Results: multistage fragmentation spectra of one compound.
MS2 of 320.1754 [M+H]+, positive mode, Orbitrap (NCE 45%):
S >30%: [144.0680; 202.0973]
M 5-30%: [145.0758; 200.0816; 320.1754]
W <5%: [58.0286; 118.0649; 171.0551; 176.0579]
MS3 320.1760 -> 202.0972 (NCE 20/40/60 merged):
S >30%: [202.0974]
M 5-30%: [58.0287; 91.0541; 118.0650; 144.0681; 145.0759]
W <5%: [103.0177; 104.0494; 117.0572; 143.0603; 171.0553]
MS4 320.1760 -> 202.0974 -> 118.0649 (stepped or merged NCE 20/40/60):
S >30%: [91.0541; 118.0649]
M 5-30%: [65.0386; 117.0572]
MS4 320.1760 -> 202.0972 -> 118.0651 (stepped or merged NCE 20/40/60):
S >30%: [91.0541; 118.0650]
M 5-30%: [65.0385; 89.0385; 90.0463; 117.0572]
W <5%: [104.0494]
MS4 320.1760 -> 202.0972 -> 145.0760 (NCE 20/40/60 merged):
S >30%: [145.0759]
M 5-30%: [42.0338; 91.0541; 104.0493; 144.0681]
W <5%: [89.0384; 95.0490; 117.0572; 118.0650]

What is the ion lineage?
C20H22N3O+ -(C9H10)-> C11H12N3O+ -(C3H4N2O)-> C8H8N+
C20H22N3O+ -(C9H10)-> C11H12N3O+ -(C3H4N2O)-> C8H8N+
C20H22N3O+ -(C9H10)-> C11H12N3O+ -(C2H3NO)-> C9H9N2+
Provide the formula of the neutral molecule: C20H21N3O. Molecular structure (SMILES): c1(C)ccc(C(C)N(C)C(=O)c2ccc(-n3ccnc3)cc2)cc1.
